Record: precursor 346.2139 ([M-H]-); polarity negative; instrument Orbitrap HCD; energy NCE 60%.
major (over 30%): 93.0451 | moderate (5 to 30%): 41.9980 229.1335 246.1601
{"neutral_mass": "347.2209", "formula": "C19H29N3O3", "diagnostic_ions": "41.9980 = cyanate", "groups": "amide; carbamate; pyridine", "smiles": "CC(NC(=O)OC(C)(C)C)C1CCC(C(=O)Nc2ccncc2)CC1"}
